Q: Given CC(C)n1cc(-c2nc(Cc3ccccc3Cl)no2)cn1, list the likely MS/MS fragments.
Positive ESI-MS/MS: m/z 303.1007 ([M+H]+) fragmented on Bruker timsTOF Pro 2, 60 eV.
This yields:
125.0158 (554), 98.9999 (114), 95.0244 (1000),
90.0463 (103), 89.0388 (269), 68.0133 (21)
Collision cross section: 170.2
